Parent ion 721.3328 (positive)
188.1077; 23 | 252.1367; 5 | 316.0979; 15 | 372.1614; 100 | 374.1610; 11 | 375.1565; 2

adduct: [2M+Na]+
neutral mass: 349.1712
formula: C19H27NO3S
fragments: 372.1614 C19H27NNaO3S+, 316.0979 C15H19NNaO3S+, 252.1367 C15H19NNaO+
name: 2-(cyclohex-1-en-1-yl)-N-{3-[(2-methylpropane-2-sulfonyl)methyl]phenyl}acetamide
smiles: CC(C)(C)S(=O)(=O)Cc1cccc(NC(=O)CC2=CCCCC2)c1
instrument: Bruker timsTOF Pro 2
collision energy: 40 eV
ccs: 265.7
